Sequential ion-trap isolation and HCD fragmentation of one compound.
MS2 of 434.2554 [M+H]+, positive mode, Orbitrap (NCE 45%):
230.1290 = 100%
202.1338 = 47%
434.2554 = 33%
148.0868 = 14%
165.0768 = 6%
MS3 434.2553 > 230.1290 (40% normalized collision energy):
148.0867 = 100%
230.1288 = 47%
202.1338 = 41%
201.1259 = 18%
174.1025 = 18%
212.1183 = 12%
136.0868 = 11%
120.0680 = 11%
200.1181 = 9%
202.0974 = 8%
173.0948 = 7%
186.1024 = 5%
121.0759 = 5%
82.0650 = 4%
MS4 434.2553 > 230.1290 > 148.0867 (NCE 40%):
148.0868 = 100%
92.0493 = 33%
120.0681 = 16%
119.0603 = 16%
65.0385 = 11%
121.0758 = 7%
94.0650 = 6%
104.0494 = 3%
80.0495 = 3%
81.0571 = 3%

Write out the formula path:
C25H32N5O2+ -(C12H16N2O)-> C13H16N3O+ -(C5H6O)-> C8H10N3+
Formula	C25H31N5O2
Smiles	CC(=O)c1ccc(N2CCN(C(=O)C3CCN(c4cc5c(nn4)CCC5)CC3)CC2)cc1
